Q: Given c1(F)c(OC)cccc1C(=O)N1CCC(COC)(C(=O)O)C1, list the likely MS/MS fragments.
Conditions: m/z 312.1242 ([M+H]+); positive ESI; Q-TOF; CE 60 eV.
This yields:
74.0161,"6" 75.0233,"19" 77.0388,"58" 81.0140,"4"
82.0217,"9" 95.0294,"95" 96.0371,"4" 97.0449,"9"
110.0168,"100" 125.0399,"36" 128.0275,"2" 153.0350,"47"
CCS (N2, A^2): 168.7
